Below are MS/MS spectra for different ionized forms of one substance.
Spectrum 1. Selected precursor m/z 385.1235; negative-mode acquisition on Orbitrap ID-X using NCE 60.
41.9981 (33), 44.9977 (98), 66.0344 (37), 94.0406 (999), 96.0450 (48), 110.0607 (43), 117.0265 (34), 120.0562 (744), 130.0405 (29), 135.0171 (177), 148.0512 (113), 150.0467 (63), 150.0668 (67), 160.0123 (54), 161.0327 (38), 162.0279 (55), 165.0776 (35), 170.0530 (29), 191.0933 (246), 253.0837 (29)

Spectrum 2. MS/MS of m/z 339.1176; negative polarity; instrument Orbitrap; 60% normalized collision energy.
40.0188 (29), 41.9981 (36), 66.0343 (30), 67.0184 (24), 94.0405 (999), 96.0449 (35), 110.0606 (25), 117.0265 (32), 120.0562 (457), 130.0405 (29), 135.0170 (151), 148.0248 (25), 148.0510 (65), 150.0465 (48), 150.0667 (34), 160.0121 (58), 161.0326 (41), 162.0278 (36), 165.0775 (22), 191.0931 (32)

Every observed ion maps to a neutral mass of 340.1253 from 385.1235 as [M+HCOO]-; 340.1249 from 339.1176 as [M-H]-.
{"formula": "C14H15F3N6O", "fragments": "from the [M-H]- precursor, 160.0121 C5HF3N3-, 148.0510 C7H6N3O-, 135.0170 C4H2F3N2-, 120.0562 C6H6N3-, 94.0405 C4H4N3-", "smiles": "O=C(C1CCc2n[nH]nc2C1)N1CCn2c(cnc2C(F)(F)F)C1"}
